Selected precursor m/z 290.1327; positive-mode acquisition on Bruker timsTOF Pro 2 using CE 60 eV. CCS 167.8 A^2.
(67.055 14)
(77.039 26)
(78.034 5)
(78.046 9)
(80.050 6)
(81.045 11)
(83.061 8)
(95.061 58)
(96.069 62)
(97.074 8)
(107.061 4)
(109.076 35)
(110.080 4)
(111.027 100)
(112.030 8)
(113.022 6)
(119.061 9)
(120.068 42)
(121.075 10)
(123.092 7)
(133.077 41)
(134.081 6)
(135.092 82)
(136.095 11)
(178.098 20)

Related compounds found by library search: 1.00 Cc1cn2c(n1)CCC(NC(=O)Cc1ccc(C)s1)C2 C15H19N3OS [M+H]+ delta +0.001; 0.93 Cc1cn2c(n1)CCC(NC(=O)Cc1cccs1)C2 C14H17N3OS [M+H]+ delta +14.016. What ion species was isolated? [M+H]+. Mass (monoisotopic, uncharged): 289.1249. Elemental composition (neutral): C15H19N3OS. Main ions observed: 178.098 C9H12N3O+, 135.092 C8H11N2+, 133.077 C8H9N2+, 120.068 C7H8N2+, 111.027 C6H7S+, 109.076 C6H9N2+, 96.069 C5H8N2+, 95.061 C5H7N2+. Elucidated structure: Cc1cn2c(n1)CCC(NC(=O)C(C)c1ccsc1)C2. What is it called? N-{2-methyl-5H,6H,7H,8H-imidazo[1,2-a]pyridin-6-yl}-2-(thiophen-3-yl)propanamide.
